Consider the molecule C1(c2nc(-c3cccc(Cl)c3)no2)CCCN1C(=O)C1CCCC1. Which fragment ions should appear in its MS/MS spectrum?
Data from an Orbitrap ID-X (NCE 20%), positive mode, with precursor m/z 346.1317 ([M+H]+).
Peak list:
large: 69.070 [C5H9+]	70.065 [C4H8N+]	250.074 [C12H13ClN3O+]
medium: 97.065 [C6H9O+]	166.123 [C10H16NO+]	346.131 [C18H21ClN3O2+]
